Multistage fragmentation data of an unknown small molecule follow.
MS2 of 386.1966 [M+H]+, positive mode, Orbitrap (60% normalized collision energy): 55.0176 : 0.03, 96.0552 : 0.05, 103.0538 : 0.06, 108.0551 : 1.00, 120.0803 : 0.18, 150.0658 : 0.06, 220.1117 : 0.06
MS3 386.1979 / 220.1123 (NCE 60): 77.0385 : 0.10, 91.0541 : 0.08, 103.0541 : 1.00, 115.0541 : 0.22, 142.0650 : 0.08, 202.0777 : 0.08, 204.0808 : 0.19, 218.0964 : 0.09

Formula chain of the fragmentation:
C23H24N5O+, minus C7H10N4O gives C16H14N+
{"formula": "C23H23N5O", "smiles": "O=C(CCNc1ncccn1)NCC(c1ccccc1)c1c[nH]c2ccccc12"}
